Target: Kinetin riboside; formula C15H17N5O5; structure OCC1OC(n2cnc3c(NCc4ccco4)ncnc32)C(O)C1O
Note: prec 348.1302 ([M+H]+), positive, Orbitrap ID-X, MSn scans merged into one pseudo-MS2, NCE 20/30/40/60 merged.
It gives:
peak_list = [(216.0883,582,"C10H10N5O+"),(148.0617,398,"C6H6N5+"),(136.0617,52,"C5H6N5+"),(119.0352,161,"C5H3N4+"),(92.0243,81),(81.0334,999,"C5H5O+"),(67.0291,48),(53.0386,260,"C4H5+")]
